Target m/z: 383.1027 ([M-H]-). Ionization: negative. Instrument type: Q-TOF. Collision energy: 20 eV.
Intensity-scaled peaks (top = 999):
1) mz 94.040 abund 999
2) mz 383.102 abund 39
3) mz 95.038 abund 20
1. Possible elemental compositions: C18H17ClN6O2 (-0.5 ppm), C10H19Cl2FN10O (-1.2 ppm), C13H25ClF3O5P (+5.1 ppm), C10H17F5N4O6 (+8.2 ppm); 160 CHNOPSFCl formulas within 10 ppm
2. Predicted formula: C18H17ClN6O2
3. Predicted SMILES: o1nc(-c2ccc(Cl)cc2)nc1C1CCCN(C(=O)Nc2ccncn2)C1
